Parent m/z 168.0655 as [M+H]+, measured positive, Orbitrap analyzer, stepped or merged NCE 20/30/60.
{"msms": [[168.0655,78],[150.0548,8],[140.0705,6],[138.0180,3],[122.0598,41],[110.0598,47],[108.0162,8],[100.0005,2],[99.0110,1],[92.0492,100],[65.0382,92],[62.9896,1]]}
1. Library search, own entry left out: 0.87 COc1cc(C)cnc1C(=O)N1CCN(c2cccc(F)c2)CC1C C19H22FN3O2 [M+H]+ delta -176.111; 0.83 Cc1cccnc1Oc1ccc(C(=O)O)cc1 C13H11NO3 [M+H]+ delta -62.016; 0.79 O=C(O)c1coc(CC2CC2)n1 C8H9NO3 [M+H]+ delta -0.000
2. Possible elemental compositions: C8H9NO3 (-0.1 ppm), C6H11F2NS (+1.2 ppm)
3. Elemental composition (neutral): C8H9NO3
4. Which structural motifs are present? carboxylic acid, methoxy, pyridine
5. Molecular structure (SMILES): c1(OC)cc(C)cnc1C(=O)O
